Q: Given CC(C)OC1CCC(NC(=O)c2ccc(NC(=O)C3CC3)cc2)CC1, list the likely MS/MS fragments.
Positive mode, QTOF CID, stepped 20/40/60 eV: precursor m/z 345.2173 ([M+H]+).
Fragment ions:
|| m/e || Abundance [%] || annotation ||
|| 81.071 || 4 || C6H9+ ||
|| 92.050 || 8 || C6H6N+ ||
|| 120.045 || 78 || C7H6NO+ ||
|| 121.029 || 4 || C7H5O2+ ||
|| 188.072 || 100 || C11H10NO2+ ||
|| 205.098 || 14 || C11H13N2O2+ ||
|| 285.160 || 44 || C17H21N2O2+ ||
|| 345.218 || 12 || C20H29N2O3+ ||
